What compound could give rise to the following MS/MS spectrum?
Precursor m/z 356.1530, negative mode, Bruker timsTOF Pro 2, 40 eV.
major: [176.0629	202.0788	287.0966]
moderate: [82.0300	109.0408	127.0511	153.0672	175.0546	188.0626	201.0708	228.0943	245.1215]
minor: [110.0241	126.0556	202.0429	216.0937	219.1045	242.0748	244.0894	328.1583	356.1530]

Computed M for [M-H]-: 356.1530 + 1.0073 = 357.1603
Elemental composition C18H20FN5O2 (+0.5 ppm, RDBE 11), picked from 51 formulas within 10 ppm.
Fragment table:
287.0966 C14H12FN4O2-, loss of C4H7N
245.1215 C13H14FN4-, loss of C5H5NO2
202.0788 C11H9FN3-, loss of C7H10N2O2
176.0629 C9H7FN3-, loss of C9H12N2O2
153.0672 C7H9N2O2-, loss of C11H10FN3
The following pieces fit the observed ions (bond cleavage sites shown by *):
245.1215 *N1CCN(c2cc(-c3ccccc3F)n[nH]2)CC1
176.0629 *N(*)c1cc(-c2ccccc2F)n[nH]1
Compound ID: (5R)-5-{4-[3-(2-fluorophenyl)-1H-pyrazol-5-yl]piperazine-1-carbonyl}pyrrolidin-2-one; molecular formula C18H20FN5O2; SMILES O=C1CCC(C(=O)N2CCN(c3cc(-c4ccccc4F)n[nH]3)CC2)N1
